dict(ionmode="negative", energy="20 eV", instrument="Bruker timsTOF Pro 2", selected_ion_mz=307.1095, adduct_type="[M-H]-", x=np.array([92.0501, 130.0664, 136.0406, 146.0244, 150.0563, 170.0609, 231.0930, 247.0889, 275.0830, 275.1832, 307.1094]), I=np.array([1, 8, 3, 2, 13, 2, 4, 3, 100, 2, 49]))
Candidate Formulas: C15H17FN2O4 (-1.5 ppm), C18H16N2O3 (+2.2 ppm), C13H25ClN2S2 (+6.5 ppm), C15H20N2O3S (-8.7 ppm), C9H19F3N2O6 (-8.9 ppm); 44 CHNOPSFCl formulas within 10 ppm
Formula: C18H16N2O3
Rdbe: 12
Smiles: COC(=O)c1ccccc1NC(=O)Cc1c[nH]c2ccccc12
